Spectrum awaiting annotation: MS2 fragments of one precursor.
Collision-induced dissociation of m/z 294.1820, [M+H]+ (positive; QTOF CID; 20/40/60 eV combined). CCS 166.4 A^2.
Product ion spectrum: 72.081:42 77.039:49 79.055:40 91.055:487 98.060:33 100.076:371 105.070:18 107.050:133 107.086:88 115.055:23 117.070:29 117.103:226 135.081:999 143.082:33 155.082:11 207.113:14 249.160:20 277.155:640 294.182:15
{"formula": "C15H23N3O3", "smiles": "CCOc1ccccc1CNC(=O)NCC(C)(C)C(N)=O", "name": "3-({[(2-ethoxyphenyl)methyl]carbamoyl}amino)-2,2-dimethylpropanamide"}
